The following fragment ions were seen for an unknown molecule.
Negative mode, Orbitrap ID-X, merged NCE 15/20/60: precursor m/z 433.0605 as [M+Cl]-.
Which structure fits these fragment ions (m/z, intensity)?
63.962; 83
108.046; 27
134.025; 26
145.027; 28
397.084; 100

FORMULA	C18H17F3N2O3S
SMILES	c1(C(F)(F)F)ccccc1C(=O)Nc1ccc(N2CCCCS2(=O)=O)cc1
